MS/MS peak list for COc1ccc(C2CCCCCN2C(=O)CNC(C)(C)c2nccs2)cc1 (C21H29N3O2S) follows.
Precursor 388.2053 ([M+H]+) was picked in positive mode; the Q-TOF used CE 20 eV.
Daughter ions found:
{"mzs": [126.038,206.155,263.176,303.207,388.206], "intensities": [7,8,45,100,10], "ann": ["C6H8NS+","C13H20NO+","C15H23N2O2+","C18H27N2O2+","C21H30N3O2S+"]}
